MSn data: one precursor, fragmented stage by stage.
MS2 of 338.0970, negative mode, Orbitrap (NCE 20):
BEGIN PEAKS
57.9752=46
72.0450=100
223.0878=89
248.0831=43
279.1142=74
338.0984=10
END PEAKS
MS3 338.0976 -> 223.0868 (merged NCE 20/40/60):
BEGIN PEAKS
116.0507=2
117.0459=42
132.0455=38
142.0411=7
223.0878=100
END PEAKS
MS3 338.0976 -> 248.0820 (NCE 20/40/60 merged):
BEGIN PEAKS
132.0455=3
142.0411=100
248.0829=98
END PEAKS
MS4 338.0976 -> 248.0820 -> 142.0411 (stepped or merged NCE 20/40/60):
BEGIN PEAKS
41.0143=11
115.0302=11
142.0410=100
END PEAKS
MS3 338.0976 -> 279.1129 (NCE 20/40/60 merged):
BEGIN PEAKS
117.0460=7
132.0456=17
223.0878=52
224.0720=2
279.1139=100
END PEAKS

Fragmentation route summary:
C18H16N3O2S- -(C4H5NOS)-> C14H11N2O-
C18H16N3O2S- -(CHNS)-> C17H15N2O2-
So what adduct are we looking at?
[M-H]-
State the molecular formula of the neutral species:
C18H17N3O2S
Structure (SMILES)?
S=C(NC(=O)CC)Nc1ccc(-c2nc3cc(C)ccc3o2)cc1
Name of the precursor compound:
N-[4-(5-methyl-1,3-benzoxazol-2-yl)phenyl]-N'-propionylthiourea
